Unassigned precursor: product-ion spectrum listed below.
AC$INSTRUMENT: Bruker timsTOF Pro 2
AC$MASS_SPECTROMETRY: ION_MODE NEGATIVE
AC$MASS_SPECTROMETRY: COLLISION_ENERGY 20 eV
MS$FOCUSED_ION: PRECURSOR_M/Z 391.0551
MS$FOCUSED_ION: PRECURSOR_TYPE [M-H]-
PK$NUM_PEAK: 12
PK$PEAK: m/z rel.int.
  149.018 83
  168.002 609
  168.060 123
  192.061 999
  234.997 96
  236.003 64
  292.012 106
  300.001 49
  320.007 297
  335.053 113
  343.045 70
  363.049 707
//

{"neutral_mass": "392.0622", "precursor_ion": "C16H13ClFN6OS-", "fragments": "168.060 C7H10N3S-; 149.018 C7H5N2S-", "formula": "C16H14ClFN6OS", "rdbe": "12", "groups": "amide, tertiary amine, benzene ring, thiazole, aryl fluoride, aryl chloride", "smiles": "CN1CCc2nc(NC(=O)c3cn(-c4cccc(Cl)c4F)nn3)sc2C1"}
